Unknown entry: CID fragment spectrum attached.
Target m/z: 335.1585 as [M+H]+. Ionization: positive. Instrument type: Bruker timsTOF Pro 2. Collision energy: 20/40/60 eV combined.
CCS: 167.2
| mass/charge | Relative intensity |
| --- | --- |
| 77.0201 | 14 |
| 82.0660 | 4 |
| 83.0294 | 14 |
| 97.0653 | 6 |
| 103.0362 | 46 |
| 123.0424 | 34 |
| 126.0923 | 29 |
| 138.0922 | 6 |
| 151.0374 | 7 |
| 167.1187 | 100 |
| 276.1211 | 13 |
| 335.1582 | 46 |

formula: C15H21F3N2O3
smiles: CNC(=O)C12CCOCC1CN(C(=O)C1(C(F)(F)F)CCC1)C2
